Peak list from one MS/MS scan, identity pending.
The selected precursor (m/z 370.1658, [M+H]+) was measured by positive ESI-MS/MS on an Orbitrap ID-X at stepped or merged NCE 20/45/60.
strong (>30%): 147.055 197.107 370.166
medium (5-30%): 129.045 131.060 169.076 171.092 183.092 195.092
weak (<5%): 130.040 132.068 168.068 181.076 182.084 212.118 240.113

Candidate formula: C22H19N5O. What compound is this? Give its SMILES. O=C(c1cnc2ccccc2n1)N1CCC(c2ccc3cccnc3n2)CC1.
